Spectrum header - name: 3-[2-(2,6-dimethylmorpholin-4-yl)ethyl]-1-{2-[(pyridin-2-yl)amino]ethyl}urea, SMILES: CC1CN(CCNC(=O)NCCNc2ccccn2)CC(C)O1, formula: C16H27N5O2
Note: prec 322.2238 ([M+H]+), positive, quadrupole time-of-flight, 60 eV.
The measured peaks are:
121.0766 (100) C7H9N2+
78.0340 (32) C5H4N+
94.0656 (12) C6H8N+
164.0829 (10) C8H10N3O+
127.0874 (8) C6H11N2O+
84.0812 (5) C5H10N+
119.0605 (5) C7H7N2+
142.1240 (4) C8H16NO+
80.0499 (4) C5H6N+
95.0605 (4) C5H7N2+
104.0500 (3) C7H6N+
70.0286 (3) C3H4NO+
185.1292 (3) C9H17N2O2+
82.0654 (3) C5H8N+
71.0608 (3) C3H7N2+
96.0811 (2) C6H10N+
167.1182 (2) C9H15N2O+
